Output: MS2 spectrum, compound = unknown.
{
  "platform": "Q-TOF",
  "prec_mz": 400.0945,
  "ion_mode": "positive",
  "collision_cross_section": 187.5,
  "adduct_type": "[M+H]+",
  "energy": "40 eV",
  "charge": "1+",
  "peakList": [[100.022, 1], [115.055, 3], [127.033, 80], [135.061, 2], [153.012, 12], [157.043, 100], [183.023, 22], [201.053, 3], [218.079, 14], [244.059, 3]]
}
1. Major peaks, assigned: 218.079 C10H11F3NO+; 183.023 C7H7N2O2S+; 157.043 C6H9N2OS+; 153.012 C6H5N2OS+; 127.033 C5H7N2S+
2. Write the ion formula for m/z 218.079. C10H11F3NO+
3. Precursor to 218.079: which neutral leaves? C7H6N2O2S
4. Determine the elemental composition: C17H16F3N3O3S
5. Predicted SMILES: C1CC1(NC(=O)Nc1nc2c(s1)COCC2)c1cccc(OC(F)(F)F)c1
